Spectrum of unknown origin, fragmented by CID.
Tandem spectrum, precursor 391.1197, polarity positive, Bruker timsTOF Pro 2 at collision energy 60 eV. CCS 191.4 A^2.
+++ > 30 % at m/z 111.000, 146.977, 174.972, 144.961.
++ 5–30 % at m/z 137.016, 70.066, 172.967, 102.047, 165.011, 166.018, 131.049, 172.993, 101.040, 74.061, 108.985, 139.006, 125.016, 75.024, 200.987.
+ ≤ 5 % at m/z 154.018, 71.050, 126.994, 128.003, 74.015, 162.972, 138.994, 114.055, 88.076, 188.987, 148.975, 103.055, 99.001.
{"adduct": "[M+H]+", "formula": "C17H24Cl2N2O4", "name": "1-[3-(2,3-dichlorophenoxy)-2-hydroxypropyl]-3-[3-(propan-2-yloxy)cyclobutyl]urea", "smiles": "CC(C)OC1CC(NC(=O)NCC(O)COc2cccc(Cl)c2Cl)C1"}
